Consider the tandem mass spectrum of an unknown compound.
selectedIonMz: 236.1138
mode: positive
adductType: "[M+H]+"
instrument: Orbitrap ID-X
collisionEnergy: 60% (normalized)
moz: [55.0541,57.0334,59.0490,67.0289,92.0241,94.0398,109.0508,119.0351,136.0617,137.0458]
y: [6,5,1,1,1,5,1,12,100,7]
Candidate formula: C10H13N5O2
What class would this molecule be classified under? Purine nucleosides / Purine 2,3-dideoxyribonucleosides
What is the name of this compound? 2',3'-Dideoxyadenosine
Best-matching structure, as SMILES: Nc1ncnc2c1ncn2C1CCC(CO)O1
